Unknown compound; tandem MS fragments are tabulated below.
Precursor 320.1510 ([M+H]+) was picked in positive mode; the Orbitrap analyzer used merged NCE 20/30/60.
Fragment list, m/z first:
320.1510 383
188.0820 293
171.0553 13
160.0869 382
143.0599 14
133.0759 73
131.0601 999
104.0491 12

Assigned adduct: [M+H]+. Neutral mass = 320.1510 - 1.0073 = 319.1437 Da.
Entry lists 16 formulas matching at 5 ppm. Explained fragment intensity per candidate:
C18H17N5O +1.3 ppm, 100%
C15H18FN5O2 -2.3 ppm, 100%
C16H22N3O2P -3.9 ppm, 100%
Candidate C18H17N5O preferred (+1.3 ppm, RDBE 13); candidates such as C15H18FN5O2 achieve the same coverage only with more heteroatom kinds.
Fragment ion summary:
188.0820 C10H10N3O+, loss of C8H8N2
160.0869 C9H10N3+, loss of C9H8N2O
133.0759 C8H9N2+, loss of C10H9N3O
131.0601 C8H7N2+, loss of C10H11N3O
Substructures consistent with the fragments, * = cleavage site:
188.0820 *Cc1nc2ccccc2n1CC(N)=O
133.0759 *n1c(C)nc2ccccc21
131.0601 *n1c(C)nc2ccccc21
Annotation: Cc1nc2ccccc2n1Cc1nc2ccccc2n1CC(N)=O, C18H17N5O
